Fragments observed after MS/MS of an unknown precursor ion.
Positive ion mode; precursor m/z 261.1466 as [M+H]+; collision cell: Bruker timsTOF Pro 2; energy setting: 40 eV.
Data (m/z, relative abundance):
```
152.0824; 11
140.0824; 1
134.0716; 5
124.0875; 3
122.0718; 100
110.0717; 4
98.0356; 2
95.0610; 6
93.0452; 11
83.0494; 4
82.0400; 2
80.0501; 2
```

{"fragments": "152.0824 C7H10N3O+, 134.0716 C7H8N3+, 122.0718 C6H8N3+, 95.0610 C5H7N2+, 93.0452 C5H5N2+", "formula": "C12H16N6O", "rdbe": "8", "smiles": "Cc1cnc(NCC2CCOC2c2ncn[nH]2)nc1"}
